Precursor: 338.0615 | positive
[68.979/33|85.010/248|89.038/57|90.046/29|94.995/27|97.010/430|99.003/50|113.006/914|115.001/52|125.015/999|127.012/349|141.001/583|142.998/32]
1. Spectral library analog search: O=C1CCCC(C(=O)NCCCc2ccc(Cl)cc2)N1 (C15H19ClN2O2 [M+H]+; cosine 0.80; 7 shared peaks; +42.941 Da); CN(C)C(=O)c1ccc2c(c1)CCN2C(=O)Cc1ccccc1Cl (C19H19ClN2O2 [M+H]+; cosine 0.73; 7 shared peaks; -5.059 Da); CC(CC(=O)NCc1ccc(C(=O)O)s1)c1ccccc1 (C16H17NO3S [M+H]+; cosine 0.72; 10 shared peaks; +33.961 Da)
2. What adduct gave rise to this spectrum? [M+H]+
3. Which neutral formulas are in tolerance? C16H16ClNO3S (+0.8 ppm), C12H17FNO5PS (-2.0 ppm), C13H17ClFNO4S (-2.6 ppm), C14H15N3O3S2 (-3.7 ppm), C10H18ClF2NO5S (-5.9 ppm); 99 CHNOPSFCl formulas within 10 ppm
4. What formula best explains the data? C16H16ClNO3S
5. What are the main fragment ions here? 141.001 C6H5O2S+; 125.015 C7H6Cl+; 113.006 C5H5OS+
6. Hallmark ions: 125.015 = chlorobenzyl
7. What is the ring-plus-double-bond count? 9
8. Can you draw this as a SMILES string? OC(=O)c1ccc(CNC(=O)C(C)Cc2ccccc2Cl)s1
9. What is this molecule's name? 5-({2-[(2-chlorophenyl)methyl]propanamido}methyl)thiophene-2-carboxylic acid
10. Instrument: Bruker timsTOF Pro 2
11. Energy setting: 60 eV
12. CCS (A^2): 175.3
